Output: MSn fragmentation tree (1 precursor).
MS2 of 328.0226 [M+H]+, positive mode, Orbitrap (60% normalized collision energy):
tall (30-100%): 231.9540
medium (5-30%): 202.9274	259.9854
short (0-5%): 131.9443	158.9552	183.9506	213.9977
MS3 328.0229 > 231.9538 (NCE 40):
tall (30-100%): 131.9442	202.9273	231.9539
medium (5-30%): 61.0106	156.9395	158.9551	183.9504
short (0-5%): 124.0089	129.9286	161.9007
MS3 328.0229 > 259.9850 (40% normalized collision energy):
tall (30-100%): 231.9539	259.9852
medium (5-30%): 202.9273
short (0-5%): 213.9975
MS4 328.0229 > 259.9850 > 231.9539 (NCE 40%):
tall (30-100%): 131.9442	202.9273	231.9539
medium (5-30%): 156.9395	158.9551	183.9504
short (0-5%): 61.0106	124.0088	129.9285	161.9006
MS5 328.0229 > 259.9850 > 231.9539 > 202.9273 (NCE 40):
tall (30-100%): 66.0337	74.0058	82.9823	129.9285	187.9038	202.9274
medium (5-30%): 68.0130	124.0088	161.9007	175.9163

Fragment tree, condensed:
C11H15BrN5S+ -(C5H8N2)-> C6H7BrN3S+
C11H15BrN5S+ -(C3H4N2)-> C8H11BrN3S+ -(C2H4)-> C6H7BrN3S+ -(CH3N)-> C5H4BrN2S+
{"formula": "C11H14BrN5S", "smiles": "CSc1ncc(Br)c(NCCCn2ccnc2)n1"}
